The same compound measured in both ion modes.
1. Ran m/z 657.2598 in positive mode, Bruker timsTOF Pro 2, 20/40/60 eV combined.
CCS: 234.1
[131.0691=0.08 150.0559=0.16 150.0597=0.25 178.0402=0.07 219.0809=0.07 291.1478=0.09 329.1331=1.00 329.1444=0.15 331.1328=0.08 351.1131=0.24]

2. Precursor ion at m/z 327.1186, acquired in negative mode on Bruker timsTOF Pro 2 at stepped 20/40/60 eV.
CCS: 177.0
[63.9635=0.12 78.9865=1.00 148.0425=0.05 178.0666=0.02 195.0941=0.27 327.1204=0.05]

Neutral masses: 328.1263 from 657.2598 as [2M+H]+, 328.1259 from 327.1186 as [M-H]-.
- Formula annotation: C15H21FN2O3S
- What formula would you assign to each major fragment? from the [M-H]- precursor, 195.0941 C10H12FN2O-; 78.9865 CH3O2S-; 63.9635 O2S-
- Can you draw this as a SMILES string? Cc1ccc(C(C)NC(=O)N2CCC(S(C)(=O)=O)C2)cc1F
